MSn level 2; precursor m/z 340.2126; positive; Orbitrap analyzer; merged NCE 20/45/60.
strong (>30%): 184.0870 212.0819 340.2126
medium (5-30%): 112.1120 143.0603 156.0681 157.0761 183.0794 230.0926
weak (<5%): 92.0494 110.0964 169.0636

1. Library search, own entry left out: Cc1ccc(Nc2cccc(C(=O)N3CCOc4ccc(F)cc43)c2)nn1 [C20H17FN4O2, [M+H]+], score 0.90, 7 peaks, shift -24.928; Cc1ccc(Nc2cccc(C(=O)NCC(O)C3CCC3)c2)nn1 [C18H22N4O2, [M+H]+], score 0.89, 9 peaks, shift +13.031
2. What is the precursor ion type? [M+H]+
3. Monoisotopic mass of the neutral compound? 339.2059
4. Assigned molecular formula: C19H25N5O
5. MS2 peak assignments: 212.0819 C12H10N3O+; 184.0870 C11H10N3+; 157.0761 C10H9N2+; 156.0681 C10H8N2+; 112.1120 C7H14N+
6. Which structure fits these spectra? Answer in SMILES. c1cc(Nc2cccc(C(=O)NCC3(C)CCNCC3)c2)nnc1C
